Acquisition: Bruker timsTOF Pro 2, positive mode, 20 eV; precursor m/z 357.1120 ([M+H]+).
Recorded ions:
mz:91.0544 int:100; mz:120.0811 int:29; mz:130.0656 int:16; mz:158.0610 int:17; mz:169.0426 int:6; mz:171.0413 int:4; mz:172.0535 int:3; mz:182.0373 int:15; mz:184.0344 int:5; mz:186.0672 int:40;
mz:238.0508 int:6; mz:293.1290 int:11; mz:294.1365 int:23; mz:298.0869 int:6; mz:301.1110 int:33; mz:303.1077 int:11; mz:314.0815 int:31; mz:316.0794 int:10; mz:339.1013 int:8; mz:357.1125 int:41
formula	C18H17ClN4O2
groups	amide; methoxy; benzene ring; aryl chloride
name	1-benzyl-N-(4-chloro-2-methoxy-5-methylphenyl)-1H-1,2,3-triazole-4-carboxamide
smiles	COc1cc(Cl)c(C)cc1NC(=O)c1cn(Cc2ccccc2)nn1
